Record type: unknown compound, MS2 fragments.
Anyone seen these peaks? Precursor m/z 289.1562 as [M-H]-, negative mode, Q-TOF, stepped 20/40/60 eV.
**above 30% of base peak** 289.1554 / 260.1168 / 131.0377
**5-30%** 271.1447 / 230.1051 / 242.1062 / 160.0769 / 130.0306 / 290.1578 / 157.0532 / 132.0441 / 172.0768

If [M-H]- is correct, the neutral compound is 289.1562 + 1.0073 = 290.1635 Da.
At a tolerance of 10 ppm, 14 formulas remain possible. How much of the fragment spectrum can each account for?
C16H22N2O3 +1.5 ppm, 96%
C11H23ClN6O +4.4 ppm, 74%
C10H23N6O2P +5.1 ppm, 86%
C9H19FN8O2 +6.8 ppm, 96%
Result: C16H22N2O3 (+1.5 ppm, RDBE 7). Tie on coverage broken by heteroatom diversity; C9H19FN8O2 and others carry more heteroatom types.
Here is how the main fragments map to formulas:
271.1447 C16H19N2O2-, loss of water (H2O)
260.1168 C14H16N2O3-, loss of C2H5
242.1062 C14H14N2O2-, loss of C2H7O
230.1051 C13H14N2O2-, loss of C3H7O
131.0377 C8H5NO-, loss of C8H16NO2
Structural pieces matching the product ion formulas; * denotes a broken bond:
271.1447 *CCN(CCC)C(=O)c1cc2ccc(OCC)cc2[nH]1
131.0377 *Oc1ccc2cc(*)[nH]c2c1
Hence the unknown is CCCN(CCO)C(=O)c1cc2ccc(OCC)cc2[nH]1, corresponding to C16H22N2O3.
